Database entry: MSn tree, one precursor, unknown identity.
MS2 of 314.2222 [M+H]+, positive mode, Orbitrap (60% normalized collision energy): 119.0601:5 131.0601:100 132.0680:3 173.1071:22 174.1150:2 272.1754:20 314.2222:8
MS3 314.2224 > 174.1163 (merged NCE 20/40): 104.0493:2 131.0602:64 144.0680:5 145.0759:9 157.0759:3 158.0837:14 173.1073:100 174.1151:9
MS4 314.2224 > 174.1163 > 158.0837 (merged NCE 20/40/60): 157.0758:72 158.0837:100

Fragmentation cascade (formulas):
C19H28N3O+ -(C8H14NO)-> C11H14N2+ -(CH4)-> C10H10N2+
Top-ranked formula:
C19H27N3O
Candidate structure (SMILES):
CCCn1cnc2cc(CNC(=O)CCC3CCCC3)ccc21
Title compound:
3-CYCLOPENTYL-N-[(1-PROPYL-1H-1,3-BENZODIAZOL-5-YL)METHYL]PROPANAMIDE
